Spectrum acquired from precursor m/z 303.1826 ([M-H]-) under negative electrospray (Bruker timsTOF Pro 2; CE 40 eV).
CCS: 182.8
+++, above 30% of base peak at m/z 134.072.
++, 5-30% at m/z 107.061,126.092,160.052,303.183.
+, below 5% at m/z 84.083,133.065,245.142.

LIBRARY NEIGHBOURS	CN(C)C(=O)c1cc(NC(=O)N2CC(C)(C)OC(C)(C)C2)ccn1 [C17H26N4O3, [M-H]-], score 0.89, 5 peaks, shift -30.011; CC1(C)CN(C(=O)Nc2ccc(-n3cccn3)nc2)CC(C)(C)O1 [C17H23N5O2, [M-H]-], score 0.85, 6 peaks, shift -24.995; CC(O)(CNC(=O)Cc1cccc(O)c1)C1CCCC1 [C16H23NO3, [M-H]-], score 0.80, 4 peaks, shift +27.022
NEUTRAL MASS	304.1899
FORMULA	C16H24N4O2
FRAGMENTS	160.052 C8H6N3O-, 134.072 C7H8N3-, 107.061 C6H7N2-
SMILES	CC1(C)CN(C(=O)Nc2cnc(C3CC3)nc2)CC(C)(C)O1
